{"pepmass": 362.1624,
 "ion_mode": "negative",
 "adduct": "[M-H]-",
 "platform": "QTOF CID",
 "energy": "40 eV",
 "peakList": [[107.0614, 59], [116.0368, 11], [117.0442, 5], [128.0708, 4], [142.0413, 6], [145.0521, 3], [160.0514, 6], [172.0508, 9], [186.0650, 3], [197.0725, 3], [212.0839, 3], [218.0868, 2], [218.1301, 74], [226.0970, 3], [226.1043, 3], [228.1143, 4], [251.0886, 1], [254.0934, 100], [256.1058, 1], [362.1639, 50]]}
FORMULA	C20H21N5O2
SMILES	Cc1ccc(NC(=O)C2CCN(C(=O)c3ccc4[nH]cnc4c3)CC2)nc1
